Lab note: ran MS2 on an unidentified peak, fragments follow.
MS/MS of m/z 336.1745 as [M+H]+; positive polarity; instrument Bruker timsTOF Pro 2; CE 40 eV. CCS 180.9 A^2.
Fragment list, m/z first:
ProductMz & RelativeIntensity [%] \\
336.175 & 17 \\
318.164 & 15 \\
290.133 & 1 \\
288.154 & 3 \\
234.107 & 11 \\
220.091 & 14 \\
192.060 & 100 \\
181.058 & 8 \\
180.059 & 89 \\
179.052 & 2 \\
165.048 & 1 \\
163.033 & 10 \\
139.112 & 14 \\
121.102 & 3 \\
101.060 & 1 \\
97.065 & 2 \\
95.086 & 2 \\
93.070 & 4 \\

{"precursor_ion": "C17H26N3O2S+", "fragments": "318.164 C17H24N3OS+, 234.107 C12H16N3S+, 220.091 C11H14N3S+, 192.060 C9H10N3S+, 180.059 C8H10N3S+, 163.033 C8H7N2S+, 139.112 C9H15O+, 93.070 C7H9+", "neutral_losses": "H2O (water) to 318.164", "formula": "C17H25N3O2S", "smiles": "Cc1sc2ncnc(NCC(C)(C)C3(O)CCCOC3)c2c1C", "name": "3-[1-({5,6-dimethylthieno[2,3-d]pyrimidin-4-yl}amino)-2-methylpropan-2-yl]oxan-3-ol"}
